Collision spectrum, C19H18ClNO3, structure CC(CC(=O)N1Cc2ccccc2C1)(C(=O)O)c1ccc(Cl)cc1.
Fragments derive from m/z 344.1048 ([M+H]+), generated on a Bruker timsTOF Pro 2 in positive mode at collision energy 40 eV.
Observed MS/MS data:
pk 91.0550 8 (C7H7+);
pk 117.0579 2 (C8H7N+);
pk 118.0660 22 (C8H8N+);
pk 120.0816 5 (C8H10N+);
pk 146.0607 100 (C9H8NO+);
pk 155.0267 4 (C8H8ClO+)
CCS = 173.8
